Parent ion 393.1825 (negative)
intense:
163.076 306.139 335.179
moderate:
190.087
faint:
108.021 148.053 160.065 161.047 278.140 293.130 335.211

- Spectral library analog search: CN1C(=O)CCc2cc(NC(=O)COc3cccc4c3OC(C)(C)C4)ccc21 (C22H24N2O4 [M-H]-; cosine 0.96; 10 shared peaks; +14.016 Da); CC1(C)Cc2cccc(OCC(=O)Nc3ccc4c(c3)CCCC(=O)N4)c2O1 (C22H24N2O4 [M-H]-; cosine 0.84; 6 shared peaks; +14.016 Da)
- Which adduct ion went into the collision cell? [M-H]-
- Which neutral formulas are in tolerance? C23H26N2O4 (+1.3 ppm), C18H27ClN6O2 (+3.5 ppm), C17H28F2N2O6 (-4.5 ppm), C20H30N2O4S (-7.2 ppm), C10H26ClF3N10O (-8.6 ppm); 89 CHNOPSFCl formulas within 10 ppm
- Which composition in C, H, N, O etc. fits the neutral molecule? C23H26N2O4
- MS2 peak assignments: 335.179 C21H23N2O2-, 306.139 C19H18N2O2-, 163.076 C10H11O2-
- Predicted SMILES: CCN1C(=O)CCc2cc(NC(=O)COc3cccc4c3OC(C)(C)C4)ccc21
- Annotated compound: 2-[(2,2-dimethyl-2,3-dihydro-1-benzofuran-7-yl)oxy]-N-(1-ethyl-2-oxo-1,2,3,4-tetrahydroquinolin-6-yl)acetamide
- Instrument: Bruker timsTOF Pro 2
- CE: 40 eV
- CCS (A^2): 208.9
